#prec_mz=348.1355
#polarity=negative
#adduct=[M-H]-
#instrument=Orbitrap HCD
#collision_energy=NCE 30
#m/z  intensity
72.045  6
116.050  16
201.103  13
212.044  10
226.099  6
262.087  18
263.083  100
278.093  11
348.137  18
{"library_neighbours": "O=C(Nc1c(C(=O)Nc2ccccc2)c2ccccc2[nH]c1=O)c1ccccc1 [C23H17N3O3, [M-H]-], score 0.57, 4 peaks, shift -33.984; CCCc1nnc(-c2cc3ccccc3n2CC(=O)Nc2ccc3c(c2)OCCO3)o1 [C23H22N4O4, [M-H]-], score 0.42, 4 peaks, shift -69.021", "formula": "C20H19N3O3", "fragments": "263.083 C16H11N2O2-, 262.087 C17H12NO2-, 201.103 C12H13N2O-, 116.050 C8H6N-, 72.045 C3H6NO-", "smiles": "CNC(=O)C1Cc2c([nH]c3ccccc23)C(c2ccc3c(c2)OCO3)N1"}
